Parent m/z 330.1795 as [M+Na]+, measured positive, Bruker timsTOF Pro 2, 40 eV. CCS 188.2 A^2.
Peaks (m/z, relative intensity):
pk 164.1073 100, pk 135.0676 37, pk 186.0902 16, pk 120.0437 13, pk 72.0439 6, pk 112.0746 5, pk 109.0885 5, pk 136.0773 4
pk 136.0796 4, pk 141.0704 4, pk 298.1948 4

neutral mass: 307.1896
precursor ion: C16H25N3NaO3+
fragments: 164.1073 C10H14NO+; 135.0676 C8H9NO+; 120.0437 C7H6NO+; 109.0885 C7H11N+; 72.0439 C3H6NO+
formula: C16H25N3O3
rdbe: 6
groups: amide, aniline nitrogen, urea, benzene ring
smiles: CCOc1ccccc1NC(C)C(=O)NC(=O)NC(C)(C)C
